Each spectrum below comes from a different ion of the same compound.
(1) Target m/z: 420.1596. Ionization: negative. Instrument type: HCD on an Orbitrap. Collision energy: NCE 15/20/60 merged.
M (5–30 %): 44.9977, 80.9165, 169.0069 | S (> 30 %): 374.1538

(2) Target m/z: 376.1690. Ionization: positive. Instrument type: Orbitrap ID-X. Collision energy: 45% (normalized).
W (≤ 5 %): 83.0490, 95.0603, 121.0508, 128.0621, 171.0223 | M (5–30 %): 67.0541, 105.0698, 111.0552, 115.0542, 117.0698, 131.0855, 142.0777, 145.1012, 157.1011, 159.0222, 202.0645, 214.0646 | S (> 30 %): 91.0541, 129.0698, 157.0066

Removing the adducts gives 375.1614 from 420.1596 as [M+HCOO]-; 375.1617 from 376.1690 as [M+H]+.
1. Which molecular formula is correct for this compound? C19H25N3O3S
2. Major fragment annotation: from the [M+H]+ precursor, 202.0645 C7H12N3O2S+, 157.0066 C5H5N2O2S+, 131.0855 C10H11+, 129.0698 C10H9+, 91.0541 C7H7+
3. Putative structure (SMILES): CN(C)S(=O)(=O)c1ccc(NCC2(c3ccccc3)CCOCC2)nc1
